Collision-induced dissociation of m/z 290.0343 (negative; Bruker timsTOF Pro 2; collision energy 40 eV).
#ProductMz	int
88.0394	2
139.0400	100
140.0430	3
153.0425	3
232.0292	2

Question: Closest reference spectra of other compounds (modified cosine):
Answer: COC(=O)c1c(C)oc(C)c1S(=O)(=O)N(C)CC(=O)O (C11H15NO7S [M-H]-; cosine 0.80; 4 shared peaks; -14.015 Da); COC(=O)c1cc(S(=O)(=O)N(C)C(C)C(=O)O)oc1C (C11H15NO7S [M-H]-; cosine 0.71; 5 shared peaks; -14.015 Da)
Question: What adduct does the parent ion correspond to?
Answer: [M-H]-
Question: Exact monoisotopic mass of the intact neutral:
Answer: 291.0413
Question: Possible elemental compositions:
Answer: C10H13NO7S (+1.0 ppm), C9H11FN3O5P (-1.6 ppm), C8H16ClF2N3S2 (-9.1 ppm), C7H15Cl2N3O5 (+9.3 ppm), C10H14ClN3O3S (-9.8 ppm); 51 CHNOPSFCl formulas within 10 ppm
Question: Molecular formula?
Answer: C10H13NO7S
Question: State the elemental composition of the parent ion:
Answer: C10H12NO7S-
Question: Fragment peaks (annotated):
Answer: 139.0400 C7H7O3-
Question: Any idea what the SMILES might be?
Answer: COC(=O)c1cc(S(=O)(=O)N(C)CC(=O)O)oc1C
